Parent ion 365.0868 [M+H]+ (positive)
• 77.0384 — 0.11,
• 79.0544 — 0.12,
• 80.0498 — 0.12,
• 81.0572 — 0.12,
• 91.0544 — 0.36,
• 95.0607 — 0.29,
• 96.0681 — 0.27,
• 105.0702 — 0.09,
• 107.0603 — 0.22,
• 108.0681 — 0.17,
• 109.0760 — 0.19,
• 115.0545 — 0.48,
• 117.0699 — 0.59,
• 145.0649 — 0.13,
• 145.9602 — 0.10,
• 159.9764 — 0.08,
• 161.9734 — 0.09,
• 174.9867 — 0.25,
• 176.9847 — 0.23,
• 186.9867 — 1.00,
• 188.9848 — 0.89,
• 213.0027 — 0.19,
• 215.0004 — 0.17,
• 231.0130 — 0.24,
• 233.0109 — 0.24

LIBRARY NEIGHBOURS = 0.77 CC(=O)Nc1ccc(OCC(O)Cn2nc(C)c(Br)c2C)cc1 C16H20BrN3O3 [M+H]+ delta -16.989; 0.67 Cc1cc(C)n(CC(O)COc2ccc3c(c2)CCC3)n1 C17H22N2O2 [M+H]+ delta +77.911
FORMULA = C17H21BrN2O2
FRAGMENTS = 186.9867 C6H8BrN2+; 117.0699 C9H9+; 115.0545 C9H7+; 95.0607 C5H7N2+; 91.0544 C7H7+
DIAGNOSTIC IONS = 91.0544 = benzyl/tropylium
GROUPS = alcohol, benzene ring, pyrazole, aryl bromide
SMILES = Cc1nn(CC(O)COc2ccc3c(c2)CCC3)c(C)c1Br
INSTRUMENT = Bruker timsTOF Pro 2
COLLISION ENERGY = 60 eV
CCS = 180.0
